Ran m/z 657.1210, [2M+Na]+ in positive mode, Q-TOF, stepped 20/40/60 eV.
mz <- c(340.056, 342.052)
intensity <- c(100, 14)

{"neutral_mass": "317.0657", "formula": "C15H15N3OS2", "fragments": "340.056 C15H15N3NaOS2+"}
